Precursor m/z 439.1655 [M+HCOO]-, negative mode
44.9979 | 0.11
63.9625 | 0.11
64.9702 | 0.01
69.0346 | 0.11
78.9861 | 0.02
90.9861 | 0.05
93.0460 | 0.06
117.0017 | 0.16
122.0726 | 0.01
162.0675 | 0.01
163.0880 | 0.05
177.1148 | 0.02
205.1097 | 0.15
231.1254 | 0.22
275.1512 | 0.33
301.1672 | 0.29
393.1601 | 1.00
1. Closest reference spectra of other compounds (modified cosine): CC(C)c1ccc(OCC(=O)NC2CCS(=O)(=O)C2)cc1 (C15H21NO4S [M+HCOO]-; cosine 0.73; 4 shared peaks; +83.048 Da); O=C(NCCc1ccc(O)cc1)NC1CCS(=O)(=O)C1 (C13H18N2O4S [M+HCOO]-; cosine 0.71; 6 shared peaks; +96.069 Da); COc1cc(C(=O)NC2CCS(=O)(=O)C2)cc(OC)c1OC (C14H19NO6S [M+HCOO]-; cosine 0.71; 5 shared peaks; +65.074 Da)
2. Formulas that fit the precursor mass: C18H26N4O4S (-0.5 ppm), C17H28ClFN2O5 (+0.6 ppm), C14H29ClF2N2O6 (-2.3 ppm), C17H30O8S (+2.9 ppm); 55 CHNOPSFCl formulas within 5 ppm
3. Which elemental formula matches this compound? C18H26N4O4S
4. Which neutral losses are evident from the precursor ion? CH2O2 (formic acid from the adduct) to 393.1601
5. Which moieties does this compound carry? amide, sulfone, tertiary amine, pyridine, piperazine
6. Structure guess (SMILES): CC(C)C(=O)Nc1cc(C(=O)N2CCN(C3CCS(=O)(=O)C3)CC2)ccn1
7. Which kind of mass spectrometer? Orbitrap ID-X, MSn scans merged into one pseudo-MS2
8. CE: stepped or merged NCE 15/20/40/60
